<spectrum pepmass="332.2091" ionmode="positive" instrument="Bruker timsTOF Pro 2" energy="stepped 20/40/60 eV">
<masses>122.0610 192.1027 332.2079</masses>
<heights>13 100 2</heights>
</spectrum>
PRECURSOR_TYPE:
[M+H]+
Formulas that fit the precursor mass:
C14H26FN5O3 (-0.4 ppm), C17H25N5O2 (+3.0 ppm), C14H29ClF3N3 (+4.9 ppm), C16H29NO6 (+7.1 ppm); 16 CHNOPSFCl formulas within 10 ppm
Neutral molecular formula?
C17H25N5O2
Fragmentation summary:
192.1027 C11H14NO2+; 122.0610 C7H8NO+
What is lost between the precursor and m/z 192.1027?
C6H12N4
What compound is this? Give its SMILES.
Cc1c(C(=O)NC(C)c2n[nH]c(CC)n2)cc(C)n1C1CCOC1
